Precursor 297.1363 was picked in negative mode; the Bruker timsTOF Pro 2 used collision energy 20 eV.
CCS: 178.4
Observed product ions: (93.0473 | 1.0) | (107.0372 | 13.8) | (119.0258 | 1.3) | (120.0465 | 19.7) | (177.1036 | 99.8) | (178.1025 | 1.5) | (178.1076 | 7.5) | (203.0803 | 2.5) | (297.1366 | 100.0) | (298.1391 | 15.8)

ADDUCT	[M-H]-
FORMULA	C16H18N4O2
SMILES	O=C(Nc1ccncc1)N1CCN(c2ccc(O)cc2)CC1
NAME	4-(4-hydroxyphenyl)-N-(pyridin-4-yl)piperazine-1-carboxamide
